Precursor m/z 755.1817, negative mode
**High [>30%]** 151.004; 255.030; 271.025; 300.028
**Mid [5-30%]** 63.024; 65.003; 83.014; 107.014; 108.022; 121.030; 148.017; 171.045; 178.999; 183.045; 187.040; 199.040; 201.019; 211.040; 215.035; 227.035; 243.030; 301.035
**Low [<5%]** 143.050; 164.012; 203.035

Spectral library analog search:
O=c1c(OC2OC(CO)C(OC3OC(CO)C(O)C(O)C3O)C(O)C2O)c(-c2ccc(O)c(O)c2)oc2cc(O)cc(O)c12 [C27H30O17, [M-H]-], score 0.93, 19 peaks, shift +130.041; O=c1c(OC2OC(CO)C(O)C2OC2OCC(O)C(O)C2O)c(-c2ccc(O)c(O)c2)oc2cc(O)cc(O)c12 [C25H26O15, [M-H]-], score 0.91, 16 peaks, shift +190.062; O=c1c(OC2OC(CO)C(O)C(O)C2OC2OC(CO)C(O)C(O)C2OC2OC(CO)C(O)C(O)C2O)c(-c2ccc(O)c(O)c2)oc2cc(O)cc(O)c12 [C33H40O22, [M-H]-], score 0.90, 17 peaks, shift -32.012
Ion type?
[M-H]-
Molecular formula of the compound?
C36H36O18
Precursor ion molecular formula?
C36H35O18-
Substructure-indicative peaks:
151.004 = flavonoid A-ring RDA ion (1,3A-)
Which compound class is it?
Flavonoids
Natural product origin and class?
Shikimates and Phenylpropanoids; Flavonoids
Groups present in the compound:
ester; phenol; alcohol; glycoside; benzene ring
Assigned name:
Quercetin 3-O-[2''-O-(6'''-O-p-coumaroyl)-b-D-glucopyranosyl]-a-L-rhamnopyranoside
Which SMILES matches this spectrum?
CC1OC(Oc2c(-c3ccc(O)c(O)c3)oc3cc(O)cc(O)c3c2=O)C(OC2OC(COC(=O)C=Cc3ccc(O)cc3)C(O)C(O)C2O)C(O)C1O
Which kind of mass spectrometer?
Orbitrap ID-X, MSn scans merged into one pseudo-MS2
Energy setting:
merged NCE 20/30/40/60
